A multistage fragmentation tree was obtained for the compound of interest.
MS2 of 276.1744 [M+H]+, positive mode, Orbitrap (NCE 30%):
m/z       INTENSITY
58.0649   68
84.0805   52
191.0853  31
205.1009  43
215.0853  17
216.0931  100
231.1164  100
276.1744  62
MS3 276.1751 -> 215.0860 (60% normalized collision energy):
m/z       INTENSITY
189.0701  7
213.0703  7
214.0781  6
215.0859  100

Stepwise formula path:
C20H22N+ -(C3H11N)-> C17H11+
Which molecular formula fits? C20H21N. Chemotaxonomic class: Dibenzocycloheptenes. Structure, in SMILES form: CN(C)CCC=C1c2ccccc2C=Cc2ccccc21. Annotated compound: cyclobenzaprine.
